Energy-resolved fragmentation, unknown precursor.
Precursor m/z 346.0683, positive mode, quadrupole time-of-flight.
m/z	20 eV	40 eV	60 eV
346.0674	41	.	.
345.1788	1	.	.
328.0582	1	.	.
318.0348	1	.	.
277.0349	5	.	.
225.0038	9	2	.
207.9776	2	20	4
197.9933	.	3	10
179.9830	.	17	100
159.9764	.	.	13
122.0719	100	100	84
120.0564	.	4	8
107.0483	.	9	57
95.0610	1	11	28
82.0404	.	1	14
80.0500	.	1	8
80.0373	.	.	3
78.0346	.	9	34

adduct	[M+H]+
fragments	207.9776 C7H2ClF3NO+, 179.9830 C6H2ClF3N+, 159.9764 C6HClF2N+, 82.0404 C3H4N3+
formula	C13H11ClF3N5O
smiles	O=C(NC1(c2nnc[nH]2)CCC1)c1ncc(C(F)(F)F)cc1Cl
